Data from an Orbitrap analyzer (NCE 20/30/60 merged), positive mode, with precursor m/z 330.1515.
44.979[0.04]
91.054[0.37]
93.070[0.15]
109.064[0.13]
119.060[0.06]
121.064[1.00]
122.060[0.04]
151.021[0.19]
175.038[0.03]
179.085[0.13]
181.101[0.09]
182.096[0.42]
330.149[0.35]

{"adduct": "[M+H]+", "candidate_formulas": "C9H21F2N7O2S (-1.0 ppm), C12H26ClFN3O2P (+2.1 ppm), C19H23NO2S (-2.2 ppm), C10H23N3O9 (+2.4 ppm), C12H23N7S2 (-4.3 ppm); 21 CHNOPSFCl formulas within 5 ppm", "formula": "C19H23NO2S", "smiles": "N(CCCOCC)C(=O)C(Sc1ccccc1)c1ccccc1"}
